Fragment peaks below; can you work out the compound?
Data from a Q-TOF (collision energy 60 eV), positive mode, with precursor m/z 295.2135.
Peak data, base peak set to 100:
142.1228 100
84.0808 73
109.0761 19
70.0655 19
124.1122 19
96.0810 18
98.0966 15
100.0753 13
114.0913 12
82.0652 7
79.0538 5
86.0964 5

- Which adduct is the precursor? [M+H]+
- Ion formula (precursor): C15H27N4O2+
- What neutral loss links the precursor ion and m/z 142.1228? C7H11N3O
- Identify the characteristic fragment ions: 100.0753 = methylene-morpholinium
- Elemental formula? C15H26N4O2
- Annotated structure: CC1CN(C(C)C(=O)Nc2c(C)nn(C)c2C)CC(C)O1
